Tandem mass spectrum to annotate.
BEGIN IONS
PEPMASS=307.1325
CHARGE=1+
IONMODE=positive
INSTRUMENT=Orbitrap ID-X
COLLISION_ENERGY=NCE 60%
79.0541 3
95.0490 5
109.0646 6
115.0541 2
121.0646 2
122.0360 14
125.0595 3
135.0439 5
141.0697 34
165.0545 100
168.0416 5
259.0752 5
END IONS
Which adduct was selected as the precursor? [M+H]+. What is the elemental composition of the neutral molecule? C20H18O3. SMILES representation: COc1cc(OC)ccc1C(=O)Cc1ccc2ccccc2c1.
